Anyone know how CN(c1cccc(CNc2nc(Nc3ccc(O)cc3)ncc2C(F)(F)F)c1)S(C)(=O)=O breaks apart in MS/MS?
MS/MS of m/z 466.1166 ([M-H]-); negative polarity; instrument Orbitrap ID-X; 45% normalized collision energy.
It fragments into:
78.986:29[CH3O2S-] 132.033:19 133.040:81 221.083:15 326.104:100 327.112:99 328.119:34 342.135:18 346.110:51 347.118:40 348.126:12[C19H15FN5O-] 367.124:23[C19H19N4O2S-]
